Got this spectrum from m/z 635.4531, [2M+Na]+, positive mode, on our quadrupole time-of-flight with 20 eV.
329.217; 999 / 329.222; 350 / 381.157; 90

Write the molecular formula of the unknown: C18H30N2O2. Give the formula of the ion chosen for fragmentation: C36H60N4NaO4+. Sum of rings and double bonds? 5.
